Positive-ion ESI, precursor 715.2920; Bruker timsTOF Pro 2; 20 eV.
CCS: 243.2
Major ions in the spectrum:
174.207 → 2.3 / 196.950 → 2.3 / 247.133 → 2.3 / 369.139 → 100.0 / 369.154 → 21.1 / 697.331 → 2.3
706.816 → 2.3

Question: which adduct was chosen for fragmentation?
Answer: [2M+Na]+
Question: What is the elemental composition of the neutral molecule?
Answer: C16H21F3N2O3
Question: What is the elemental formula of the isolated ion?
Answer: C32H42F6N4NaO6+
Question: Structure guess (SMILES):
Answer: CN(C)C(=O)N1CCC(O)(Cc2ccc(OC(F)(F)F)cc2)CC1
